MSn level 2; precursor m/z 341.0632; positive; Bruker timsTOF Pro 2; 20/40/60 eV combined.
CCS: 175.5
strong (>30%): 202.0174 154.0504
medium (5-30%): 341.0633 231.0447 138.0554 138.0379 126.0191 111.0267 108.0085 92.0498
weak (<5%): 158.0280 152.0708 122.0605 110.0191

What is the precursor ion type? [M+H]+
Possible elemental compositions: C12H17ClO9 (-0.5 ppm), C12H16ClF2N2O3P (+1.2 ppm), C6H16Cl2F2N8S (-1.3 ppm), C14H16N2O4S2 (+2.3 ppm); 120 CHNOPSFCl formulas within 10 ppm
From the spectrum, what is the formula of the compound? C14H16N2O4S2
Elemental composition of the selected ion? C14H17N2O4S2+
Top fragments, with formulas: 202.0174 C7H8NO4S+; 138.0379 C7H8NS+; 108.0085 C5H2NO2+
Which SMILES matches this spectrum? CCn1cc(S(=O)(=O)N2CCc3sccc3C2)cc1C(=O)O
